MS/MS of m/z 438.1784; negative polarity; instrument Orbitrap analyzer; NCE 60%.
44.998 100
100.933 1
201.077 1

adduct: [M+HCOO]-
candidate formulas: C21H23N5O3 (+0.3 ppm), C14H28F4N3O3P (-0.6 ppm), C12H29ClFN5O6 (+2.9 ppm); 42 CHNOPSFCl formulas within 5 ppm
formula: C21H23N5O3
smiles: CC(Oc1ccccc1)C(=O)NCCn1nc(-c2cccnc2)n(C2CC2)c1=O
